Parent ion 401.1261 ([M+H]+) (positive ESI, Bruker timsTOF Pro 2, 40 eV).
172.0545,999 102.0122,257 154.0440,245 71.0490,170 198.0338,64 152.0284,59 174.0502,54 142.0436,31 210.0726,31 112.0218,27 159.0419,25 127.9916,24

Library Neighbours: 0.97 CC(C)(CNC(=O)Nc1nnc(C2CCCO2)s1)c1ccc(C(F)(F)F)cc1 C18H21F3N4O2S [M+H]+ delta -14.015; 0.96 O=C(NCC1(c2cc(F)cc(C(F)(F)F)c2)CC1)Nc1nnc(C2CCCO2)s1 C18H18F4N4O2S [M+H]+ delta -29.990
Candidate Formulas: C17H19F3N4O2S (+1.9 ppm), C17H22FN2O6P (-2.8 ppm), C19H26ClFN2S2 (-5.4 ppm); 177 CHNOPSFCl formulas within 10 ppm
Formula: C17H19F3N4O2S
Smiles: C1CCC(c2nnc(NC(=O)NCC(C)c3ccc(C(F)(F)F)cc3)s2)O1
